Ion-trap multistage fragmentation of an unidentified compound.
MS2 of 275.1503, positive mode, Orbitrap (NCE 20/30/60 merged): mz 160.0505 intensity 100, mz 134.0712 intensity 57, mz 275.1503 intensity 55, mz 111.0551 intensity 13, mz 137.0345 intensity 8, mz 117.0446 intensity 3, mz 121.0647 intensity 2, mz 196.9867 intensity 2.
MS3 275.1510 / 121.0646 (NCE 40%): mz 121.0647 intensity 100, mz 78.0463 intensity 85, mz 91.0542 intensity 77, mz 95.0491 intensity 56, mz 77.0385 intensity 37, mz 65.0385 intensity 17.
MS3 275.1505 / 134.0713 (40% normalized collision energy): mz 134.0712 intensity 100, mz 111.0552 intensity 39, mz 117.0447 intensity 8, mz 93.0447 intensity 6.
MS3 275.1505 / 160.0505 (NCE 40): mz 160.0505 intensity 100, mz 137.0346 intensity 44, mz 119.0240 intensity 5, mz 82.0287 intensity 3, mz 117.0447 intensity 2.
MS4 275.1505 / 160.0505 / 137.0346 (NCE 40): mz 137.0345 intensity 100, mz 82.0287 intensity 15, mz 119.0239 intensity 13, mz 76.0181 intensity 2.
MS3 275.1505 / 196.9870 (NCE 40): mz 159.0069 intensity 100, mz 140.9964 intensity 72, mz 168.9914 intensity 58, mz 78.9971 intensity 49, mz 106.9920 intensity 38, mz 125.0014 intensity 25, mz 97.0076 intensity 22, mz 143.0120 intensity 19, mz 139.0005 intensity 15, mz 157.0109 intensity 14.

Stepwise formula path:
C14H19N4O2+, minus C7H11NO2 gives C7H8N3+
C14H19N4O2+, minus C6H13NO gives C8H6N3O+
ADDUCT	[M+H]+
FORMULA	C14H18N4O2
SMILES	CC1(NC(=O)Nc2ccn3ccnc3c2)CCCOC1
